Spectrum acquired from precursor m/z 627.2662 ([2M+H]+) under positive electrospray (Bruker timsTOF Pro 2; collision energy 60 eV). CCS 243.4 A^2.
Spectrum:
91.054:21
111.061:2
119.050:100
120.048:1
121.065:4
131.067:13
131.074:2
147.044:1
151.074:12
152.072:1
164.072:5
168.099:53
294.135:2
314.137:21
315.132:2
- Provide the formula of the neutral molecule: C16H18F3NO2
- Precursor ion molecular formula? C32H37F6N2O4+
- Formula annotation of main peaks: 314.137 C16H19F3NO2+; 168.099 C7H13F3N+; 151.074 C7H10F3+; 131.067 C7H9F2+; 121.065 C8H9O+; 119.050 C8H7O+; 91.054 C7H7+
- Enter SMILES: O=C(NC1CCCCC1C(F)(F)F)C1Cc2ccccc2O1
